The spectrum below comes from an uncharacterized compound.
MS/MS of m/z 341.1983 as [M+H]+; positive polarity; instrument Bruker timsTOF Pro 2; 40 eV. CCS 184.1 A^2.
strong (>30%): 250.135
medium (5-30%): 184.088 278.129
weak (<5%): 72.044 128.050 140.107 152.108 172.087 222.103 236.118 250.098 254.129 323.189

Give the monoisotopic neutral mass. 340.1899
Which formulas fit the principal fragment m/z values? 278.129 C17H16N3O+; 250.135 C16H16N3+; 184.088 C11H10N3+; 72.044 C3H6NO+
Peak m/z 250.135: C16H16N3+
What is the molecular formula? C19H24N4O2
Count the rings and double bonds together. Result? 10
Best-matching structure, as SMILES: CN(C)C(=O)CC1(O)CCCN(c2cnc(-c3ccccc3)cn2)C1
